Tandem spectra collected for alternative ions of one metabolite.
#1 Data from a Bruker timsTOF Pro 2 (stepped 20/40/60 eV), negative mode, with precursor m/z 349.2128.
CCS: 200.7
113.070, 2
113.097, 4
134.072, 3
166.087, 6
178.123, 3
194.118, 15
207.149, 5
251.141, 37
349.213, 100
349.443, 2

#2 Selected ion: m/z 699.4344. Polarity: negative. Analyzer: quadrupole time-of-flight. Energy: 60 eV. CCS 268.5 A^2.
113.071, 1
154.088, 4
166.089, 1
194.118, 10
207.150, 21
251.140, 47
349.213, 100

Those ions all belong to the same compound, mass 350.2201 from 349.2128 as [M-H]-; 350.2208 from 699.4344 as [2M-H]-.
formula: C19H30N2O4
fragments: from the [M-H]- precursor, 251.141 C13H19N2O3-; 207.149 C12H19N2O-; 194.118 C11H16NO2-; 166.087 C9H12NO2-; 113.097 C7H13O-
smiles: C1CC2(CCN1C(=O)C1CCCN1C(=O)CC(C)(C)C)CC2C(=O)O
